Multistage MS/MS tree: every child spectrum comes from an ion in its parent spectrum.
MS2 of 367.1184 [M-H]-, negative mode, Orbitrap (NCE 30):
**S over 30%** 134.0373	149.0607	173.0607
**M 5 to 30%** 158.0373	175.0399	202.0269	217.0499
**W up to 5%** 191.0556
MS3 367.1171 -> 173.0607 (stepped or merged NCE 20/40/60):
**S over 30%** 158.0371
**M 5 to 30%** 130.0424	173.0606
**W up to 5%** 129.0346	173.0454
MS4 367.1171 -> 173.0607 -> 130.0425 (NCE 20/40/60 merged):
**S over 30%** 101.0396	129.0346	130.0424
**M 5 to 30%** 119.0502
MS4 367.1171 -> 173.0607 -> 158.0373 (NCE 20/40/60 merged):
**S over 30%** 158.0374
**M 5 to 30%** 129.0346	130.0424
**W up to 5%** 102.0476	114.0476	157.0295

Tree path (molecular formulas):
C21H19O6- -(C10H10O4)-> C11H9O2- -(C2H3O)-> C9H6O-
C21H19O6- -(C10H10O4)-> C11H9O2- -(CH3)-> C10H6O2-
FORMULA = C21H20O6
CLASS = Phenylpropanoids and polyketides > Diarylheptanoids > Linear diarylheptanoids
SMILES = COc1cc(C=CC(O)=CC(=O)C=Cc2ccc(O)c(OC)c2)ccc1O
NAME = (1E,4Z,6E)-5-hydroxy-1,7-bis(4-hydroxy-3-methoxyphenyl)hepta-1,4,6-trien-3-one
